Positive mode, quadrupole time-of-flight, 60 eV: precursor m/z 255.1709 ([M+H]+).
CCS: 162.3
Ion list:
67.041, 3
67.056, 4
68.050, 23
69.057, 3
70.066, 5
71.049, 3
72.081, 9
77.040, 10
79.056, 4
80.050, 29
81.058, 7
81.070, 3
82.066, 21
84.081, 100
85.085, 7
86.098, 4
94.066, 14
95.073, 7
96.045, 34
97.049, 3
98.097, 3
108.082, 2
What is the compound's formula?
C13H22N2O3
In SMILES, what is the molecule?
COCC1CN(Cc2cnoc2C)CC(C)(C)O1
